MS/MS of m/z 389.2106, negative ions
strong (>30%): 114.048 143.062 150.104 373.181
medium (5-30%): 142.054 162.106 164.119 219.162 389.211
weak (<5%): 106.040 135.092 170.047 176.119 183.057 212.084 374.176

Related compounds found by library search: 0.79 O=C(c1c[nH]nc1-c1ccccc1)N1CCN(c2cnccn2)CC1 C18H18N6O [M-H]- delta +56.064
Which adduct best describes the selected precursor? [M-H]-
Candidate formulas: C15H32F2N2O7 (+0.3 ppm), C16H31ClF4N4 (+1.4 ppm), C22H26N6O (+2.7 ppm), C26H30O3 (-4.1 ppm); 60 CHNOPSFCl formulas within 10 ppm
Top-ranked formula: C22H26N6O
Major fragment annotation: 373.181 C21H21N6O-, 150.104 C8H12N3-, 143.062 C9H7N2-
Translate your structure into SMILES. Cc1cc(N2CCN(C(=O)c3c[nH]nc3-c3ccccc3)CC2)nc(C(C)C)n1
MS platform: Bruker timsTOF Pro 2
CE: 60 eV
CCS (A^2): 222.0
